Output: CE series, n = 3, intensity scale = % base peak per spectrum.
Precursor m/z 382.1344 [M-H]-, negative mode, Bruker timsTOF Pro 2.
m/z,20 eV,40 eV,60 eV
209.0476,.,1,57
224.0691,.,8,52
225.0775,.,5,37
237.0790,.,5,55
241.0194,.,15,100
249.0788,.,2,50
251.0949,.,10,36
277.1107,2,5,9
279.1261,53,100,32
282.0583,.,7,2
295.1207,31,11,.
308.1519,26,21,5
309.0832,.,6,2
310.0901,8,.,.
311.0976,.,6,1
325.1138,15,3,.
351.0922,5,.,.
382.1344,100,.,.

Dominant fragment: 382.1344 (C19H20N5O2S-) at low energy, 241.0194 (C11H5N4OS-) at high energy.
Fragments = 325.1138 C17H17N4OS-, 279.1261 C16H15N4O-, 251.0949 C14H11N4O-, 249.0788 C14H9N4O-, 241.0194 C11H5N4OS-, 237.0790 C13H9N4O-, 225.0775 C12H9N4O-, 209.0476 C11H5N4O-
Formula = C19H21N5O2S
Smiles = CNC(=O)CSc1nc2nn(-c3ccccc3)c(=O)c-2c2n1CCCCC2
